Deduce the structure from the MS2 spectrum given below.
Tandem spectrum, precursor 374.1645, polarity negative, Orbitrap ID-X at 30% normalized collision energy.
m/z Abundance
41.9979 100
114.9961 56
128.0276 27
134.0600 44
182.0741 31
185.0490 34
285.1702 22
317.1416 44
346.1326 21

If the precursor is [M-H]-, then M = 374.1645 + 1.0073 = 375.1718 Da.
Candidate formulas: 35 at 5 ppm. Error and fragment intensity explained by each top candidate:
C15H23F2N5O4 -0.1 ppm, 85%
C16H27FN3O4P -1.5 ppm, 94%
C17H27ClFN3O3 -1.9 ppm, 94%
C18H25N5O2S -3.0 ppm, 100%
Chosen: C18H25N5O2S. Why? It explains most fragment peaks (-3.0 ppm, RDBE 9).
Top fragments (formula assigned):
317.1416 C16H21N4OS-, loss of C2H3NO
285.1702 C16H21N4O-, loss of C2H3NOS
185.0490 C6H9N4OS-, loss of C12H15NO
128.0276 C4H6N3S-, loss of C14H18N2O2
41.9979 CNO-, loss of C17H24N4OS; cyanate
Observed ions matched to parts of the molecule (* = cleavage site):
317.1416 *Sc1nnc(C(NC(=O)c2cccc(C)c2)C(C)C)n1CC
285.1702 *c1nnc(C(NC(=O)c2cccc(C)c2)C(C)C)n1CC
185.0490 *c1nnc(SCC(N)=O)n1CC
128.0276 *Sc1nnc(*)n1CC
Formula C18H25N5O2S - structure CCn1c(SCC(N)=O)nnc1C(NC(=O)c1cccc(C)c1)C(C)C.
